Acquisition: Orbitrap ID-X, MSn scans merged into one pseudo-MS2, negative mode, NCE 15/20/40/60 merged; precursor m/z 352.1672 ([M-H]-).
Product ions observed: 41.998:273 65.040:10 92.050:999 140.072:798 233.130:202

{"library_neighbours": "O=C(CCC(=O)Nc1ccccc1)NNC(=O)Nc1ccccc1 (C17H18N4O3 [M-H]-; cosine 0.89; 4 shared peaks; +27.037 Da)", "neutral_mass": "353.1739", "formula": "C20H23N3O3", "precursor_ion": "C20H22N3O3-", "fragments": "233.130 C13H17N2O2-, 140.072 C7H10NO2-, 92.050 C6H6N-, 41.998 CNO-", "smiles": "O=C(Nc1ccccc1)NC1CCCC(OC(=O)Nc2ccccc2)C1"}
